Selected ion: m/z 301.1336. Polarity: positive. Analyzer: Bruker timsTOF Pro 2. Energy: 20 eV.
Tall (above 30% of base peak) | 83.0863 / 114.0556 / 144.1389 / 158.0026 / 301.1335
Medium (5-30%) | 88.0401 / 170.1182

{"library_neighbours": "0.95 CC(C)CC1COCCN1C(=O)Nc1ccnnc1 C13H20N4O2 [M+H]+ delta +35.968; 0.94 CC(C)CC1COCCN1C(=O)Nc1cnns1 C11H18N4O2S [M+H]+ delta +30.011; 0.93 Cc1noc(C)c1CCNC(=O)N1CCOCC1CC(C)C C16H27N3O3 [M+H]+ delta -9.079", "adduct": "[M+H]+", "formula": "C12H20N4O3S", "rdbe": "5", "smiles": "COc1nnc(NC(=O)N2CCOCC2CC(C)C)s1"}
